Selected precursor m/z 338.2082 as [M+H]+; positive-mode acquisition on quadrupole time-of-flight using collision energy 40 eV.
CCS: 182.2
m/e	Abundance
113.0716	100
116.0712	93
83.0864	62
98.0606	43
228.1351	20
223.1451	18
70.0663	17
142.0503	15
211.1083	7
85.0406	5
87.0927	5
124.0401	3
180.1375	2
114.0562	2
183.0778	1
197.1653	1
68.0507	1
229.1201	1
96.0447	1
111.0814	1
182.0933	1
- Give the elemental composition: C17H27N3O4
- Compound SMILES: O=C(O)C1CCN(C(=O)NC2CCN(C(=O)C3CCCCC3)C2)C1
